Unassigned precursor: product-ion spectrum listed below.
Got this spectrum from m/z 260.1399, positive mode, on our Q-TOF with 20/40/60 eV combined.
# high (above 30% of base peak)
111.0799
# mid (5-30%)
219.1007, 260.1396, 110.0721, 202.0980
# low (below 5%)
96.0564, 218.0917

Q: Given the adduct [M+H]+, what is the neutral mass? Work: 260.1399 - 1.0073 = 259.1326 Da.
12 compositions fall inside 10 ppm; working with C14H17N3O2 (+2.1 ppm; RDBE 8).
MS2 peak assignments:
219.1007 C11H13N3O2+, loss of C3H5
202.0980 C11H12N3O+, loss of C3H6O
111.0799 C7H11O+, loss of C7H7N3O
110.0721 C5H8N3+, loss of C9H10O2
96.0564 C4H6N3+, loss of C10H12O2
Interpreted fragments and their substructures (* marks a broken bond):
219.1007 *Oc1ccc(OCc2nnc(C)n2C)cc1
202.0980 *c1ccc(OCc2nnc(C)n2C)cc1
110.0721 *Cc1nnc(C)n1C
96.0564 *c1nnc(C)n1C
Formula C14H17N3O2 - structure c1(COc2ccc(OCC=C)cc2)nnc(C)n1C.
